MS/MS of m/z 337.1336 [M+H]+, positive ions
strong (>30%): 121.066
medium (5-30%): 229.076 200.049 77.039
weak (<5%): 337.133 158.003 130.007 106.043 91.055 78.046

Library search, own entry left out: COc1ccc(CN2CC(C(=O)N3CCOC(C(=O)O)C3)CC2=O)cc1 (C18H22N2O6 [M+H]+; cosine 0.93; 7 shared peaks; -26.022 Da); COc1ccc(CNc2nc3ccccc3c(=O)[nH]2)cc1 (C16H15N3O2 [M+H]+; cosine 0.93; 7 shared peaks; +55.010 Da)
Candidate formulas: C15H20N4O3S (+2.1 ppm), C13H22FN2O5P (+3.8 ppm), C18H16F4N2 (+4.1 ppm), C14H24O7S (+6.1 ppm), C17H21ClN2O3 (+6.7 ppm); 65 CHNOPSFCl formulas within 10 ppm
What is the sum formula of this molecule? C15H20N4O3S
Can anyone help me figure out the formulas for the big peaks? 229.076 C8H13N4O2S+; 158.003 C4H4N3O2S+; 130.007 C3H4N3OS+; 121.066 C8H9O+; 91.055 C7H7+; 78.046 C6H6+; 77.039 C6H5+
Which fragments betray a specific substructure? 121.066 = methoxybenzyl, 91.055 = benzyl/tropylium, 77.039 = phenyl
Structural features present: amide; methoxy; thioether; benzene ring
Assigned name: N-[(4-methoxyphenyl)methyl]-2-[(5-oxo-4-propyl-4,5-dihydro-1H-1,2,4-triazol-3-yl)sulfanyl]acetamide
Structure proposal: CCCn1c(SCC(=O)NCc2ccc(OC)cc2)n[nH]c1=O
Instrument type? Bruker timsTOF Pro 2
CE: stepped 20/40/60 eV
Collision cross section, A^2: 186.4
